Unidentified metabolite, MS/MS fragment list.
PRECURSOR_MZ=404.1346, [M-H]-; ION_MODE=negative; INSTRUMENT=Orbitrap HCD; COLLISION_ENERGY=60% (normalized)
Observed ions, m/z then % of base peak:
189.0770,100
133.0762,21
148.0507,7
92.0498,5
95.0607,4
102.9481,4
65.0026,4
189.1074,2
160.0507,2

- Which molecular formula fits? C19H18F3N5O2
- Translate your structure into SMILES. Cc1cc(C)n(-c2ccc(=O)n(CCNC(=O)c3cccc(C(F)(F)F)c3)n2)n1
